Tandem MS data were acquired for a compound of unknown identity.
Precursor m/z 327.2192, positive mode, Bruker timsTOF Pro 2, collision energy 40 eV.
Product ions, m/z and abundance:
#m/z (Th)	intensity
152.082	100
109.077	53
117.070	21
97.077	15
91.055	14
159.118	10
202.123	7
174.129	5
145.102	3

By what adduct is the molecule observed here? [M+H]+
What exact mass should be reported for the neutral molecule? 326.2107
Deduce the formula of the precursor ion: C19H27N4O+
m/z 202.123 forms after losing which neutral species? C6H11N3
What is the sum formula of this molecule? C19H26N4O
What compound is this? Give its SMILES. C1(C)(C)CC(c2ccccc2)N(C(=O)NCc2cc(C)nn2C)C1
